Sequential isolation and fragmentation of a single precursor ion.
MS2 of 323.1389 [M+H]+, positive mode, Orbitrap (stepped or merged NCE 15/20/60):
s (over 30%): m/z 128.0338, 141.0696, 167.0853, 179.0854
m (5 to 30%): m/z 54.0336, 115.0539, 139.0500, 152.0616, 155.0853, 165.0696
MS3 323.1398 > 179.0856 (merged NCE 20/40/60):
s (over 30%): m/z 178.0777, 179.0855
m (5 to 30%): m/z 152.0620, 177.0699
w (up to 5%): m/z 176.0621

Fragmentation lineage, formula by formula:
C19H19N2O3+ -(C5H8N2O3)-> C14H11+
- Neutral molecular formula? C19H18N2O3
- Structure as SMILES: Cc1nc(C(=O)N2CC(OCc3cccc4ccccc34)C2)co1
